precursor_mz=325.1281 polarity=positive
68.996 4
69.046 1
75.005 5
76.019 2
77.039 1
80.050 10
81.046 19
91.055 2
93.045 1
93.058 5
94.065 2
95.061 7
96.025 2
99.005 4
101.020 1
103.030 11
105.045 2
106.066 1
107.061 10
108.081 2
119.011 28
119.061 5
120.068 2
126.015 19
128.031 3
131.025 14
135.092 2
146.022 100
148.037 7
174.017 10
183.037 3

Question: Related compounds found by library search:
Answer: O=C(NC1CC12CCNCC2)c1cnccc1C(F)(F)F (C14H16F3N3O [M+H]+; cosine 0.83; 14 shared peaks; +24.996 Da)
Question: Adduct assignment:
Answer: [M+H]+
Question: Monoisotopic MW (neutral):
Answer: 324.1198
Question: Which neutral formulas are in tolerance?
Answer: C12H17ClN8O (-1.7 ppm), C17H24O2S2 (-2.9 ppm), C15H15F3N4O (+3.2 ppm); 52 CHNOPSFCl formulas within 10 ppm
Question: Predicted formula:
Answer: C15H15F3N4O
Question: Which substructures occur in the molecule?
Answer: amide, pyridine, piperidine, pyrazole, trifluoromethyl
Question: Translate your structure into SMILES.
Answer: O=C(c1ccncc1C(F)(F)F)N1CCC(c2ccn[nH]2)CC1
Question: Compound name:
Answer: 4-[4-(1H-pyrazol-5-yl)piperidine-1-carbonyl]-3-(trifluoromethyl)pyridine
Question: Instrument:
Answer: Bruker timsTOF Pro 2
Question: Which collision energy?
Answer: 60 eV
Question: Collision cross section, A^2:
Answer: 164.8
